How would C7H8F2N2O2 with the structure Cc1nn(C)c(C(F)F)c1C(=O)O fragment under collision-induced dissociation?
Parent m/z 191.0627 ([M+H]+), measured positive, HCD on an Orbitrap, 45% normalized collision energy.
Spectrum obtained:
127.0662 999 C6H8FN2+
97.0756 828 C5H9N2+
56.0492 214
86.0396 129
80.0491 84 C5H6N+
147.0724 77 C6H9F2N2+
141.0655 68 C6H9N2O2+
191.0623 64 C7H9F2N2O2+
59.0289 63
42.0337 53
123.0550 42 C6H7N2O+
151.0498 38 C7H7N2O2+
95.0600 31 C5H7N2+
107.0601 29 C6H7N2+
100.0553 27
91.0539 24
